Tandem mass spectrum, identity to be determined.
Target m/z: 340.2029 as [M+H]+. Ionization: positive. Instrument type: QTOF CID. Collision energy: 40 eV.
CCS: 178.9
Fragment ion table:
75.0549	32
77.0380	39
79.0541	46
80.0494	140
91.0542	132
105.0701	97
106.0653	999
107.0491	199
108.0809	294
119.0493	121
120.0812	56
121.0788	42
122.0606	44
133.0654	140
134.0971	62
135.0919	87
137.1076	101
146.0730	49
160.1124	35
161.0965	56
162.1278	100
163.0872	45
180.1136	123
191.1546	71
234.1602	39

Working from [M+H]+: M = 340.2029 - 1.0073 = 339.1956 Da.
There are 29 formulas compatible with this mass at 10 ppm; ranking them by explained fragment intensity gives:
C17H26FN3O3 -0.6 ppm, 99%
C13H22FN9O +7.3 ppm, 99%
C20H25N3O2 +2.8 ppm, 97%
C17H29N3O2S -7.1 ppm, 97%
Candidate C20H25N3O2 preferred (+2.8 ppm, RDBE 10); candidates such as C17H26FN3O3 achieve the same coverage only with more heteroatom kinds.
Going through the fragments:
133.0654 C9H9O+, loss of C11H17N3O
108.0809 C7H10N+, loss of C13H16N2O2
107.0491 C7H7O+, loss of C13H19N3O
106.0653 C7H8N+, loss of C13H18N2O2
80.0494 C5H6N+, loss of C15H20N2O2
Explained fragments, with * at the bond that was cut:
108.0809 *C(C)c1cccnc1
106.0653 *C(C)c1cccnc1
80.0494 *c1cccnc1
Answer: C20H25N3O2, CC(c1cccnc1)N(C)C(=O)NCc1ccccc1OCC1CC1
